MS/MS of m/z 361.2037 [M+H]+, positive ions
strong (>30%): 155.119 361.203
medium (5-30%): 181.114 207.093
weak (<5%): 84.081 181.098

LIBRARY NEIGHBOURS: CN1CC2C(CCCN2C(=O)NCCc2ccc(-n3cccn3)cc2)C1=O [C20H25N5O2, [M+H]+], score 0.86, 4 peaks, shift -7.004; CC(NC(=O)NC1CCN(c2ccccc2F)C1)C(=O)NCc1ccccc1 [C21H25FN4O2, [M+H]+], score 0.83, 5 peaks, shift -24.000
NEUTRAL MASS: 360.1962
FORMULA: C19H25FN4O2
PRECURSOR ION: C19H26FN4O2+
FRAGMENTS: 207.093 C11H12FN2O+, 181.114 C10H14FN2+, 155.119 C8H15N2O+, 84.081 C5H10N+
SMILES: O=C(NC1CCN(c2ccc(F)cc2)C1)NC1CCN(C2CCC2)C1=O
NAME: 1-(1-cyclobutyl-2-oxopyrrolidin-3-yl)-3-[1-(4-fluorophenyl)pyrrolidin-3-yl]urea
INSTRUMENT: Bruker timsTOF Pro 2
COLLISION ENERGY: 20 eV
CCS: 191.6
